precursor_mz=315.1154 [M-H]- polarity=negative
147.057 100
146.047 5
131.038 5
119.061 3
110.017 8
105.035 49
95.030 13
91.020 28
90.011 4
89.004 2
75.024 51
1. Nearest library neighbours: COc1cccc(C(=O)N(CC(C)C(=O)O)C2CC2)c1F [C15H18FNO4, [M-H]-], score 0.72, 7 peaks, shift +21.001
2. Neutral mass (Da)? 316.1223
3. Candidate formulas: C17H17FN2O3 (+1.1 ppm), C10H25N2O5PS (+1.6 ppm), C14H21ClF4O (+3.1 ppm), C9H24N4O4S2 (-3.9 ppm); 52 CHNOPSFCl formulas within 10 ppm
4. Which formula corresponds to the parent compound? C17H17FN2O3
5. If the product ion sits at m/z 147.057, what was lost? C9H9FO2
6. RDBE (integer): 10
7. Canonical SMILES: c1(F)c(OC)cccc1C(=O)Nc1cccc(NC(C)=O)c1C
8. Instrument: Bruker timsTOF Pro 2
9. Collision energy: 60 eV
10. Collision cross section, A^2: 178.8
